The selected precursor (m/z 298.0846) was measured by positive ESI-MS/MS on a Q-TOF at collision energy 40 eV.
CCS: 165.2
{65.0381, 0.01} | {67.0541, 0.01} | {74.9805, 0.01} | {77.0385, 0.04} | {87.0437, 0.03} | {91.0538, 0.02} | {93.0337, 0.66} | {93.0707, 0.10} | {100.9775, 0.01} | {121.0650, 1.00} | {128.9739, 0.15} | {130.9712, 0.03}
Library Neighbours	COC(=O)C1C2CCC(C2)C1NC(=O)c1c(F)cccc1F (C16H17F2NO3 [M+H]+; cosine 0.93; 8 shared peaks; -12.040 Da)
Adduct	[M+H]+
Formula	C14H16ClNO4
Fragments	128.9739 C5H2ClO2+, 121.0650 C8H9O+, 93.0707 C7H9+, 93.0337 C6H5O+, 77.0385 C6H5+
Name	methyl 3-(5-chlorofuran-2-amido)bicyclo[2.2.1]heptane-2-carboxylate
Smiles	COC(=O)C1C2CCC(C2)C1NC(=O)c1ccc(Cl)o1
